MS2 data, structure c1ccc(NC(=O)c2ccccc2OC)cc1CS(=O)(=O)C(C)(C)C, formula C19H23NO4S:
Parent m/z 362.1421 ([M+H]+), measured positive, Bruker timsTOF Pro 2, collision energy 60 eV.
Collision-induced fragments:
(135.045 100) [C8H7O2+] (77.040 12) [C6H5+] (132.045 6) [C8H6NO+] (197.084 4) (208.076 3) [C14H10NO+] (79.056 3) [C6H7+]
(207.069 3) (92.027 2) [C6H4O+]
CCS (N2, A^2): 186.7
